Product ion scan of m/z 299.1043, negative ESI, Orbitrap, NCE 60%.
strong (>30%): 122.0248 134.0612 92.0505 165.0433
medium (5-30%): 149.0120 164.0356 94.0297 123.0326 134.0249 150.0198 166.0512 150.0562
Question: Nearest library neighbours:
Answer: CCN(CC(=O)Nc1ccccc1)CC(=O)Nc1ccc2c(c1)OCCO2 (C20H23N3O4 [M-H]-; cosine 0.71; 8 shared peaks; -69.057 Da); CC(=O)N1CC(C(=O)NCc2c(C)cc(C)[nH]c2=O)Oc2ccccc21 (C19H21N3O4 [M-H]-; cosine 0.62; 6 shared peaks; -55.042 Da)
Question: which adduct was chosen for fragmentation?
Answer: [M-H]-
Question: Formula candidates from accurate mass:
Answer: C9H16N8O2S (-0.4 ppm), C16H16N2O4 (+1.9 ppm), C13H20ClF3O2 (+3.9 ppm), C8H20N4O6S (+4.1 ppm); 21 CHNOPSFCl formulas within 5 ppm
Question: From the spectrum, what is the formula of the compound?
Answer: C16H16N2O4
Question: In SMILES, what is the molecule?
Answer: CC(=O)Nc1ccc(Oc2ccc(NC(C)=O)cc2O)cc1
